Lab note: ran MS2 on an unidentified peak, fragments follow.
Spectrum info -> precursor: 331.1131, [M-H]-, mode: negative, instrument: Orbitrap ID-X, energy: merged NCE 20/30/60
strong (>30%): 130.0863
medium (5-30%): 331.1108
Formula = C17H20N2O3S
Smiles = CC(C)CC(NC(=O)Cc1csc(-c2ccccc2)n1)C(=O)O
